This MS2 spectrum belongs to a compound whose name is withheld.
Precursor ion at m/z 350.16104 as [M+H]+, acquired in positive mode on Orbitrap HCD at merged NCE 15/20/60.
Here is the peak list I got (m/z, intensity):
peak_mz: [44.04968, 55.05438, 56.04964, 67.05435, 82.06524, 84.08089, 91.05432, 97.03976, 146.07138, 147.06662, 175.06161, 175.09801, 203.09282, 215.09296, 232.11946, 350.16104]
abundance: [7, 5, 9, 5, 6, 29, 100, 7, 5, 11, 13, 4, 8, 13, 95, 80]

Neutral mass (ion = [M+H]+): 350.16104 - 1.0073 = 349.1538 Da.
26 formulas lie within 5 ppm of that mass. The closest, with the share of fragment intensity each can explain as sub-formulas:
C19H19N5O2 -0.3 ppm, 100%
C14H20ClN9 +2.1 ppm, 98%
C16H20FN5O3 -3.6 ppm, 100%
Tied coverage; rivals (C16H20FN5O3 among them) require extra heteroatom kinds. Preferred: C19H19N5O2, -0.3 ppm, RDBE 13.
MS2 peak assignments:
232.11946 C11H14N5O+, loss of C8H6O
215.09296 C11H11N4O+, loss of C8H9NO
203.09282 C10H11N4O+, loss of C9H9NO
175.06161 C8H7N4O+, loss of C11H13NO
147.06662 C7H7N4+, loss of C12H13NO2
97.03976 C4H5N2O+, loss of C15H15N3O
91.05432 C7H7+, loss of C12H13N5O2; benzyl/tropylium
84.08089 C5H10N+, loss of C14H10N4O2; tetrahydropyridinium (piperidine type)
56.04964 C3H6N+, loss of C16H14N4O2
Verdict: O=C(Cc1ccccc1)N1CCCC(c2nc(-c3cnccn3)no2)C1 (formula C19H19N5O2).
